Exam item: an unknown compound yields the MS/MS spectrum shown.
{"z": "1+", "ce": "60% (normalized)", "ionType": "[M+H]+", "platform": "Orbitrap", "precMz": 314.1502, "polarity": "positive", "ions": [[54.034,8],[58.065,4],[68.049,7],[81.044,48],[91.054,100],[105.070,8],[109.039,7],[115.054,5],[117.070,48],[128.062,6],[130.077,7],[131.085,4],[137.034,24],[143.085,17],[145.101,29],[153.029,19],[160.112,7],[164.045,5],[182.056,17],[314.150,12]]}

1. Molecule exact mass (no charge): 313.1426
2. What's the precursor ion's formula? C17H20N3O3+
3. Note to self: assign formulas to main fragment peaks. 182.056 C7H8N3O3+; 153.029 C6H5N2O3+; 145.101 C11H13+; 143.085 C11H11+; 137.034 C6H5N2O2+; 117.070 C9H9+; 91.054 C7H7+; 81.044 C4H5N2+
4. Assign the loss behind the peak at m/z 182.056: C10H12
5. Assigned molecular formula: C17H19N3O3
6. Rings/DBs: 10
7. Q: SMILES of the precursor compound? Cn1nc(C(=O)O)cc1C(=O)N1CCC(Cc2ccccc2)C1
